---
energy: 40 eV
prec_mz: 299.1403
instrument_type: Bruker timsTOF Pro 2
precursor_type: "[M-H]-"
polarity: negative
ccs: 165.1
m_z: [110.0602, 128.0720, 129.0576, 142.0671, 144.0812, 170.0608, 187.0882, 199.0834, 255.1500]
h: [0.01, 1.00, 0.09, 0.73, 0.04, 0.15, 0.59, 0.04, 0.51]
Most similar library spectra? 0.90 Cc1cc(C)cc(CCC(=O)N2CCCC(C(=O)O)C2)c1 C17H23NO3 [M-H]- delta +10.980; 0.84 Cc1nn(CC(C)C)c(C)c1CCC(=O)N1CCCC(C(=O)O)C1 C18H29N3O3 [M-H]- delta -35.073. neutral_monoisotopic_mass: 300.1474. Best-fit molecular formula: C17H20N2O3. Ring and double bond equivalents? 9. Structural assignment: CC1(C(=O)O)CCN(C(=O)CCc2ccc3[nH]ccc3c2)C1.
